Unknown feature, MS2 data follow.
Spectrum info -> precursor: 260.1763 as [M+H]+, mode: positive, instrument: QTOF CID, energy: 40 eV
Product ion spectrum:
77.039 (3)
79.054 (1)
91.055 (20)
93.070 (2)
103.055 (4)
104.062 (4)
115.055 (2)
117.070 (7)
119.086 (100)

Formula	C15H21N3O
Groups	aniline nitrogen; benzene ring
Smiles	CCCCc1nnc(NCc2c(C)cccc2C)o1
